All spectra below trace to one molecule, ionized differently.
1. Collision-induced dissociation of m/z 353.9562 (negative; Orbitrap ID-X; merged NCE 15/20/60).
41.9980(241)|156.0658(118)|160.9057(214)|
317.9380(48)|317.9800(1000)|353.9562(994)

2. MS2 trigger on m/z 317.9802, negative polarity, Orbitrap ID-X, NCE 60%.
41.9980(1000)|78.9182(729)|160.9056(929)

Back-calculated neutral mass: 318.9868 from 353.9562 as [M+Cl]-; 318.9875 from 317.9802 as [M-H]-.
Question: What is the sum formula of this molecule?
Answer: C11H14BrNO3S
Question: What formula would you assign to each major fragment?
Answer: from the [M-H]- precursor, 41.9980 CNO-
Question: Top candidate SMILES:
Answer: N(CC1(O)CCOCC1)C(=O)c1cc(Br)cs1
